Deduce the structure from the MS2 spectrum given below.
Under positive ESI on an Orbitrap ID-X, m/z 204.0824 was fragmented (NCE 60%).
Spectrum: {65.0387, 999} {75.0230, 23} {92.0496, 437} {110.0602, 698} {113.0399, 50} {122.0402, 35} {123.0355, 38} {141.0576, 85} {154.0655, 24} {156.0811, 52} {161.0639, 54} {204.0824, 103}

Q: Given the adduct [M+H]+, what is the neutral mass? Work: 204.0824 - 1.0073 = 203.0751 Da.
How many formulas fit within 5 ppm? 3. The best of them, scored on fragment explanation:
C4H12ClF2N5 +1.0 ppm, 58%
C12H10FNO +2.4 ppm, 98%
C9H11F2NO2 -3.3 ppm, 88%
Best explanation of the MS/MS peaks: C12H10FNO (+2.4 ppm, RDBE 8).
Given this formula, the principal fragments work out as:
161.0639 C10H8FN+, loss of C2H3O
156.0811 C11H10N+, loss of CHFO
141.0576 C10H7N+, loss of C2H4FO
110.0602 C6H8NO+, loss of C6H3F
92.0496 C6H6N+, loss of C6H5FO
Candidate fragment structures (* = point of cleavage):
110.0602 *n1cc(C)ccc1=O
Structure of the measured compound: Fluorofenidone, C12H10FNO, Cc1ccc(=O)n(-c2cccc(F)c2)c1.
Compound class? Organoheterocyclic compounds > Pyridines and derivatives > Hydropyridines
